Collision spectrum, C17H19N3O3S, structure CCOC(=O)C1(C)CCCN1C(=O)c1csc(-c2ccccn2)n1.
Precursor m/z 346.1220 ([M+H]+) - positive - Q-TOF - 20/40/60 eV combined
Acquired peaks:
peak_mz: 346.1229 300.0815 272.0863 207.0236 189.0130 161.0175 134.0067 122.0067 78.0345
I: 14 3 78 3 100 35 3 5 5
annotation: [C17H20N3O3S+] [C15H14N3O2S+] [C14H14N3OS+] - [C9H5N2OS+] [C8H5N2S+] - - [C5H4N+]
